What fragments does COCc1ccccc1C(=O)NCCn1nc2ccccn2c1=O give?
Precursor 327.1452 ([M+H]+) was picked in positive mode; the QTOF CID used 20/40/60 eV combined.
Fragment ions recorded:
strong (>30%): 91.0554 [C7H7+] 119.0514 [C8H7O+] 149.0604 [C9H9O2+] 295.1196 [C16H15N4O2+]
medium (5-30%): 93.0461 160.0767 [C10H10NO+] 162.0670 [C8H8N3O+]
weak (<5%): 78.0350
